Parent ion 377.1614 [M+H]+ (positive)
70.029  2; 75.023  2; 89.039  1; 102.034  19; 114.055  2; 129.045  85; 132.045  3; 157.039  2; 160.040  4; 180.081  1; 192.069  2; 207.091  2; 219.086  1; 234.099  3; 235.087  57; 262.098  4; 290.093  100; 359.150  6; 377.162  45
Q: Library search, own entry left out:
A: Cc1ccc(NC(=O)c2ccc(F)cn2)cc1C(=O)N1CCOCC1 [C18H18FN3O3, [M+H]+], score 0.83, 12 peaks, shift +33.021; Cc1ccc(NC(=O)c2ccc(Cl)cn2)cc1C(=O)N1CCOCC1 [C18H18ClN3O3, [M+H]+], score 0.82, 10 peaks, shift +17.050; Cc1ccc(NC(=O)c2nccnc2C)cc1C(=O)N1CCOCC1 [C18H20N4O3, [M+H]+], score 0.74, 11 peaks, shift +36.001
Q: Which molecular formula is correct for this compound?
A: C21H20N4O3
Q: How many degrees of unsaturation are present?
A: 14
Q: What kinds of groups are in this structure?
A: amide, benzene ring, morpholine
Q: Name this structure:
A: N-[4-methyl-3-(morpholine-4-carbonyl)phenyl]quinoxaline-2-carboxamide
Q: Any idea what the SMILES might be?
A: Cc1ccc(NC(=O)c2cnc3ccccc3n2)cc1C(=O)N1CCOCC1
Q: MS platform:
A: Bruker timsTOF Pro 2
Q: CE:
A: stepped 20/40/60 eV
Q: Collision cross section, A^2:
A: 197.3
